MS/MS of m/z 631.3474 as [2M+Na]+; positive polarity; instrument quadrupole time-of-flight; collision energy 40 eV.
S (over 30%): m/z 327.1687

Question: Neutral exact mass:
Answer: 304.1787
Question: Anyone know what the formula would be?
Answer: C17H24N2O3
